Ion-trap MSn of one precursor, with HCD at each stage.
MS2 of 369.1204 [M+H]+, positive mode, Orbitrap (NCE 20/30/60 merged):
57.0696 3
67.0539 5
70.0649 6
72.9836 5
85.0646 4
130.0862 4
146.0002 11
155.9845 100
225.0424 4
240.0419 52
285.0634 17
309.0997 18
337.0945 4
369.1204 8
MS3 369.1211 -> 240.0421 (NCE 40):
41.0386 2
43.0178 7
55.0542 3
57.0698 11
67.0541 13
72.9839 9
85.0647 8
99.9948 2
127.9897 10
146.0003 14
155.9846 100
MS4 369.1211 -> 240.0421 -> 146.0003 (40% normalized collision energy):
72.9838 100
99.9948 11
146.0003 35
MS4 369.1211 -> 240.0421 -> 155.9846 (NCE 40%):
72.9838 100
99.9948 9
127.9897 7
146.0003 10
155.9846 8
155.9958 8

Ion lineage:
C17H22ClN2O5+ -(C6H11NO2)-> C11H11ClNO3+ -(C5H8O)-> C6H3ClNO2+
- Formula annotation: C17H21ClN2O5
- Assigned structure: COC(=O)C1CCCN1C(=O)c1cnc(OC2CCOCC2)c(Cl)c1
